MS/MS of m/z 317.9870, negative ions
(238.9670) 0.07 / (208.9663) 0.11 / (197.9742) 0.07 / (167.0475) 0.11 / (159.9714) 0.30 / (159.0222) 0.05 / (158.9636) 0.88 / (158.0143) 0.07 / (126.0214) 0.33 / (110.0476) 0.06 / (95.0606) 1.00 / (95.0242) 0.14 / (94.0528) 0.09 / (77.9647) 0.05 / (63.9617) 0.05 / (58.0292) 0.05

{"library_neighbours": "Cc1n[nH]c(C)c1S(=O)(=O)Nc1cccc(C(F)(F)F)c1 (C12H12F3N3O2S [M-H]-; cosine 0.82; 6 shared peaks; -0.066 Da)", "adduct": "[M-H]-", "candidate_formulas": "C11H11Cl2N3O2S (-2.0 ppm), C8H11ClFNO7S (+4.4 ppm), C13H4F2N3O3P (-4.9 ppm); 31 CHNOPSFCl formulas within 5 ppm", "formula": "C11H11Cl2N3O2S", "precursor_ion": "C11H10Cl2N3O2S-", "smiles": "Cc1nn(C)cc1S(=O)(=O)Nc1ccc(Cl)c(Cl)c1", "instrument": "Orbitrap ID-X", "collision_energy": "60% (normalized)"}
